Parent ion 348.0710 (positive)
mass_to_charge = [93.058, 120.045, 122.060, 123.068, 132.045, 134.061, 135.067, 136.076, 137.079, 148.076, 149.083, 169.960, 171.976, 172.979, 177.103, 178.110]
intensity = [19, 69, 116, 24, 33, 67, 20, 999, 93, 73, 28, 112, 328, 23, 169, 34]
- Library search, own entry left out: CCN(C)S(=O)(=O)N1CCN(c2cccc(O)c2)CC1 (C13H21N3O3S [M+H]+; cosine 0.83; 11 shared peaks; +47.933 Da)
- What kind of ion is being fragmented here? [M+H]+
- Candidate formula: C16H18BrN3O
- RDBE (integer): 9
- Functional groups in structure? phenol, tertiary amine, aniline nitrogen, benzene ring, pyridine, piperazine, aryl bromide
- Canonical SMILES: Oc1ccccc1N1CCN(Cc2cncc(Br)c2)CC1
- Which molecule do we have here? 2-{4-[(5-bromopyridin-3-yl)methyl]piperazin-1-yl}phenol
- MS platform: Bruker timsTOF Pro 2
- Collision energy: 40 eV
- CCS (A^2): 179.8
